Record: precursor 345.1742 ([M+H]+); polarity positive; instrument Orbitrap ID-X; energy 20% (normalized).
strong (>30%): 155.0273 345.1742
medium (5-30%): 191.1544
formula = C18H24N4OS
fragments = 191.1544 C12H19N2+, 155.0273 C6H7N2OS+
smiles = CCNc1ncc(C(=O)N2CCN(c3ccccc3)CC2CC)s1
